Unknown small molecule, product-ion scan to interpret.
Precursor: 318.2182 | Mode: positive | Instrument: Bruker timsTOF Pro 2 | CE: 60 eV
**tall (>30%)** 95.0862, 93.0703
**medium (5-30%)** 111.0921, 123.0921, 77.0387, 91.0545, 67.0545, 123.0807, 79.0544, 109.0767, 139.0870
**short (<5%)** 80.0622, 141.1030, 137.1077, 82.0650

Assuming [M+H]+, subtracting the adduct gives 318.2182 - 1.0073 = 317.2109 Da for the neutral.
Accurate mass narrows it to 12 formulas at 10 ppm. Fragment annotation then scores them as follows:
C11H27N9S -0.3 ppm, 94%
C18H27N3O2 +1.9 ppm, 100%
C11H24FN9O +6.7 ppm, 100%
Fragment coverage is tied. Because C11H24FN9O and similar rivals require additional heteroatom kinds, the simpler C18H27N3O2 is chosen (+1.9 ppm; RDBE 7).
Interpretation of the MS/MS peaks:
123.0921 C7H11N2+, loss of C11H17NO2
111.0921 C6H11N2+, loss of C12H17NO2
95.0862 C7H11+, loss of C11H17N3O2
93.0703 C7H9+, loss of C11H19N3O2
77.0387 C6H5+, loss of C12H23N3O2
Substructure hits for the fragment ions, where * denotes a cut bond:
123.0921 *C(*)c1c(C)nn(C)c1C
111.0921 *c1c(C)nn(C)c1C
95.0862 *C1=CCCCCC1
93.0703 *C1=CCCCCC1
The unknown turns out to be N-[(2R,3S)-2-(1,3,5-trimethyl-1H-pyrazol-4-yl)oxolan-3-yl]cyclohept-1-ene-1-carboxamide; its formula is C18H27N3O2 and its SMILES is Cc1nn(C)c(C)c1C1OCCC1NC(=O)C1=CCCCCC1.
